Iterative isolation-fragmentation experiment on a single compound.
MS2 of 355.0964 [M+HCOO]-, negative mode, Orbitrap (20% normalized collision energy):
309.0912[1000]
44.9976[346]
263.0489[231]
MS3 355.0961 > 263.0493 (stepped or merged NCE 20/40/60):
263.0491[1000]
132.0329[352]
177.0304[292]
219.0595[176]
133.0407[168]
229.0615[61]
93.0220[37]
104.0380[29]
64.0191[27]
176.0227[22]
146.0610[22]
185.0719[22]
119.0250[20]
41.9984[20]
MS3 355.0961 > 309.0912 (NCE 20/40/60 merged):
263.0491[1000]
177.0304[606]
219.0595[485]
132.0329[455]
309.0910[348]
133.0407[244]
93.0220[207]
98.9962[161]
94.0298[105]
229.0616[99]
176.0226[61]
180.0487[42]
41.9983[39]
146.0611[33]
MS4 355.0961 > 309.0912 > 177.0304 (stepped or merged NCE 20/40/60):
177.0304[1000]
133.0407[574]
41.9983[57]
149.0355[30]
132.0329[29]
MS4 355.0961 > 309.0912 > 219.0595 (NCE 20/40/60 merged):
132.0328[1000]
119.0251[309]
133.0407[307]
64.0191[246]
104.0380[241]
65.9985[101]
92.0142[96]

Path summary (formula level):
C15H19N2O6S- -(C3H8O3)-> C12H11N2O3S-
C15H19N2O6S- -(CH2O2)-> C14H17N2O4S- -(C6H12OS)-> C8H5N2O3-
C15H19N2O6S- -(CH2O2)-> C14H17N2O4S- -(C3H6O3)-> C11H11N2OS-
FORMULA	C14H18N2O4S
SMILES	CCOC(=O)CNC(=O)c1ccnc(OC2CCSC2)c1
